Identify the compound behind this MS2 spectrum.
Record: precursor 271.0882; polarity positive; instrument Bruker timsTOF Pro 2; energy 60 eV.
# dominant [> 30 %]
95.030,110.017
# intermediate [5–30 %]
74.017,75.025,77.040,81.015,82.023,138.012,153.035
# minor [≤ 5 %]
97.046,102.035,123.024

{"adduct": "[M+H]+", "formula": "C15H11FN2O2", "smiles": "COc1ccc(F)cc1C(=O)Nc1ccc(C#N)cc1"}
